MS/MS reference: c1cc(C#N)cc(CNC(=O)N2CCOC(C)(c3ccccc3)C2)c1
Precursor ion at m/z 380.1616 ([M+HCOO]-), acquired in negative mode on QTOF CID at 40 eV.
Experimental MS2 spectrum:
102.036 6 C7H4N-
119.050 71 C8H7O-
129.048 4 C8H5N2-
133.066 23 C9H9O-
146.098 100 C10H12N-
157.040 11 C9H5N2O-
176.108 20 C11H14NO-
CCS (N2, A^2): 192.5
